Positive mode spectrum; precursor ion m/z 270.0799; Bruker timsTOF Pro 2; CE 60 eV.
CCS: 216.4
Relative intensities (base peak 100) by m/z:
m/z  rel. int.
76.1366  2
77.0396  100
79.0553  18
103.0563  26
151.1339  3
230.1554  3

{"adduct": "[M+H-H2O]+", "neutral_mass": "287.0827", "formula": "C12H17NO5S", "fragments": "79.0553 C6H7+; 77.0396 C6H5+", "groups": "carboxylic acid; alcohol; sulfonamide; benzene ring", "name": "2-(2-ethylbenzenesulfonamido)-4-hydroxybutanoic acid", "smiles": "CCc1ccccc1S(=O)(=O)NC(CCO)C(=O)O"}
